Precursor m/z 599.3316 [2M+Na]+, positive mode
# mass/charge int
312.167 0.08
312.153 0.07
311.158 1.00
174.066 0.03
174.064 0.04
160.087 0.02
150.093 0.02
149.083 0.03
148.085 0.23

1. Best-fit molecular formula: C14H20N6O
2. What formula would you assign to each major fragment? 311.158 C14H20N6NaO+, 174.064 C7H9N3NaO+, 148.085 C6H11N3Na+
3. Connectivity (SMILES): CC1CC1c1cc(NC(=O)Nc2ccn(C(C)C)n2)[nH]n1
4. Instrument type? Bruker timsTOF Pro 2
5. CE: 40 eV
6. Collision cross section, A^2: 266.7
